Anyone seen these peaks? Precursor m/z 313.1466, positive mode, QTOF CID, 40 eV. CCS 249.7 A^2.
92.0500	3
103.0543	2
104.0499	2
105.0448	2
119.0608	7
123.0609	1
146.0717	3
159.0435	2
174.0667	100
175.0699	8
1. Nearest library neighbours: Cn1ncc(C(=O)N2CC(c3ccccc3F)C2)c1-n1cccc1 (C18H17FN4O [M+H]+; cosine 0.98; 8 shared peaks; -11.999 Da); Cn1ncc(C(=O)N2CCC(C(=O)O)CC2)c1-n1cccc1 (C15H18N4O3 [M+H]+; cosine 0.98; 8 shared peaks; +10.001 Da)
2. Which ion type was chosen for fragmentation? [M+H]+
3. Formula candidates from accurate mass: C19H21ClN2 (0.0 ppm), C16H24O4S (-0.7 ppm), C17H17FN4O (+2.2 ppm), C13H22F2O6 (+2.8 ppm), C12H20N6O2S (+7.9 ppm); 35 CHNOPSFCl formulas within 10 ppm
4. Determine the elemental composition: C17H17FN4O
5. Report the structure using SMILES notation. Cn1ncc(C(=O)NCCc2ccccc2F)c1-n1cccc1
